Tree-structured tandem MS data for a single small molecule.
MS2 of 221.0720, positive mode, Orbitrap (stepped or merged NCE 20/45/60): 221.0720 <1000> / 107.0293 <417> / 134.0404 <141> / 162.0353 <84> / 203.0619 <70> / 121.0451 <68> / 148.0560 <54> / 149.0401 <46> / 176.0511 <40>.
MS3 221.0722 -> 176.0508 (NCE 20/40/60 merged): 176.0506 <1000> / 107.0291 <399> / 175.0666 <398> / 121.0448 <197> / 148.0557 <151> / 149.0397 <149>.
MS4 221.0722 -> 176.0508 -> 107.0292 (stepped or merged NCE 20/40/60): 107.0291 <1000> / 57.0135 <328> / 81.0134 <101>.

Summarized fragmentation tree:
C11H10FN2O2+ -(CH3NO)-> C10H7FNO+ -(C3H3NO)-> C7H4F+
Precursor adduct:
[M+H]+
Best-fit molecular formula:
C11H9FN2O2
Give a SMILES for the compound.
Cn1cncc1-c1cc(F)ccc1C(=O)O
